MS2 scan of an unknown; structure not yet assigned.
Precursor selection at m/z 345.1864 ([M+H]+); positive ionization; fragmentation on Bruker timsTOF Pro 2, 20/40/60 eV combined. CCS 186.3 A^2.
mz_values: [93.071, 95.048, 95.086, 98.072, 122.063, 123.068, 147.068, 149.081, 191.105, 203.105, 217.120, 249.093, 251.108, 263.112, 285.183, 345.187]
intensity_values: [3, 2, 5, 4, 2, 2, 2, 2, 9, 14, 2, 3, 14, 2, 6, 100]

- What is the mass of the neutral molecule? 344.1783
- Give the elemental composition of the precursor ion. C17H25N6S+
- List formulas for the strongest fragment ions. 285.183 C15H21N6+; 251.108 C10H15N6S+; 203.105 C9H11N6+; 191.105 C8H11N6+; 95.086 C7H11+
- Write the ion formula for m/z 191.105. C8H11N6+
- Loss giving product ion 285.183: C2H4S
- Based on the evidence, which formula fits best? C17H24N6S
- Note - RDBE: 9
- Does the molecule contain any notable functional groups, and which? aniline nitrogen, thioether, pyrazole, pyrimidine
- Give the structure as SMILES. Cc1cc(N)n(-c2cc(N3CCSC4(CCCCC4)C3)ncn2)n1
